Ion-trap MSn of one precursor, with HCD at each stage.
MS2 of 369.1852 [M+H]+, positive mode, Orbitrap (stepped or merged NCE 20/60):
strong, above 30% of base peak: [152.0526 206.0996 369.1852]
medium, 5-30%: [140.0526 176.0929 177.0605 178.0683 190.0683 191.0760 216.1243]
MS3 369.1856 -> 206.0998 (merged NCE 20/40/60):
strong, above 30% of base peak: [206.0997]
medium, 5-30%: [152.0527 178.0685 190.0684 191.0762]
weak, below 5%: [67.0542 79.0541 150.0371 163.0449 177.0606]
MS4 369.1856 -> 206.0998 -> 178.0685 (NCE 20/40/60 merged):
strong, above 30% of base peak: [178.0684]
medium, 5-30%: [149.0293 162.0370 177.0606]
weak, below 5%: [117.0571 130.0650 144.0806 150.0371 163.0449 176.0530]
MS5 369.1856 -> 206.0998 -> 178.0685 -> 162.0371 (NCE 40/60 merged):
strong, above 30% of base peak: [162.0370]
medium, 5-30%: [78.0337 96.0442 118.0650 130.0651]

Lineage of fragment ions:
C19H25N6S+ -(C7H9N5)-> C12H16NS+ -(C2H4)-> C10H12NS+ -(CH4)-> C9H8NS+
FORMULA	C19H24N6S
SMILES	C1(c2nc3c(s2)CCCC3)CCCN(c2cc(CC)nc3ncnn23)C1
